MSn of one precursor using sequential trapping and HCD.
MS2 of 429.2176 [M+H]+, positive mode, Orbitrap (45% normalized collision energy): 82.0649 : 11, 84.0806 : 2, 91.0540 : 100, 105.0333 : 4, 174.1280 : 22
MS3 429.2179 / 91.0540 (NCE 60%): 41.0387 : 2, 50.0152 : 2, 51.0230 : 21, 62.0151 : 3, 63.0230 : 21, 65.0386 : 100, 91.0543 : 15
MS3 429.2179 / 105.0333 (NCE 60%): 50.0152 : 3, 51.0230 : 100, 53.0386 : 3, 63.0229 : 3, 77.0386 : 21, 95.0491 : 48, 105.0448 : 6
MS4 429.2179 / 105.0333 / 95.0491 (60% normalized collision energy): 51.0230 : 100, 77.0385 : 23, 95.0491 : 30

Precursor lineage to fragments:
C27H29N2O3+, minus C20H22N2O3 gives C7H7+
C27H29N2O3+, minus C20H24N2O2 gives C7H5O+
Give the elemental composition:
C27H28N2O3
State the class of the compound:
Benzenoids > Benzene and substituted derivatives > Benzophenones
SMILES:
O=C(COc1ccc(C(=O)c2ccccc2)cc1)NC1CCN(Cc2ccccc2)CC1
Can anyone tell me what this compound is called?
AdipoRon
